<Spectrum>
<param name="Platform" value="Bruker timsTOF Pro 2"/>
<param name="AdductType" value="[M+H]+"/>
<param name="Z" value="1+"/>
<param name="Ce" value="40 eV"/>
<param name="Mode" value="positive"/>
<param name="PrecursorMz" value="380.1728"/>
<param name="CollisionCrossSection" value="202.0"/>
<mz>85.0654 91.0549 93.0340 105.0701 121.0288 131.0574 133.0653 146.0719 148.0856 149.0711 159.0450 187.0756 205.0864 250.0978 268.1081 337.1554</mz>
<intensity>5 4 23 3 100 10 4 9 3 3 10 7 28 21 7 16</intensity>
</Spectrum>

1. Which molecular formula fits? C20H21N5O3
2. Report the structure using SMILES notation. Cc1nnnn1-c1cccc(NC(=O)c2cccc(OCC3CCCO3)c2)c1
